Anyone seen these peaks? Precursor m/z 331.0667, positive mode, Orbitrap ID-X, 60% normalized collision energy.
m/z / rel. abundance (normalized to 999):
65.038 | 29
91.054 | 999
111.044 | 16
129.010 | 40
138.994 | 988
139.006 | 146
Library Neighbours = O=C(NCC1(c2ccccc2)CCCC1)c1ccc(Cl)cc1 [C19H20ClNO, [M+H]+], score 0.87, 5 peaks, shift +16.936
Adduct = [M+H]+
Candidate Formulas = C17H15ClN2OS (+0.2 ppm), C15H17ClFO3P (+1.9 ppm), C13H18Cl2F2O3 (-2.1 ppm), C14H13ClF2N2O3 (+3.5 ppm); 46 CHNOPSFCl formulas within 5 ppm
Formula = C17H15ClN2OS
Precursor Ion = C17H16ClN2OS+
Fragments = 138.994 C7H4ClO+; 91.054 C7H7+
Smiles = O=C(c1ccccc1Cl)N1CCN=C1SCc1ccccc1
